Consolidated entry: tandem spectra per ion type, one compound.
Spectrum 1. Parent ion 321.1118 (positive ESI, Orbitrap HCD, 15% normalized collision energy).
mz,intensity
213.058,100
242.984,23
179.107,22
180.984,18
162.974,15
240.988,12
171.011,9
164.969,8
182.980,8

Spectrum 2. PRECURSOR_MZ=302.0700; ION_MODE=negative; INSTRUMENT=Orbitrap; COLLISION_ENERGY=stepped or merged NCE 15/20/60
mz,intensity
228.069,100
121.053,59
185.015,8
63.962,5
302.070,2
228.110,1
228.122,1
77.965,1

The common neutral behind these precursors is 303.0780 from 321.1118 as [M+NH4]+, 303.0773 from 302.0700 as [M-H]-.
Question: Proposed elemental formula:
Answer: C12H17NO6S
Question: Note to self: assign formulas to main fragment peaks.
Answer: from the [M+NH4]+ precursor, 213.058 C10H13O3S+; 171.011 C7H7O3S+
Question: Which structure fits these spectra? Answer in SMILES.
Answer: O=S(=O)(NOCC(=O)O)c1ccc(OC(C)C)c(C)c1
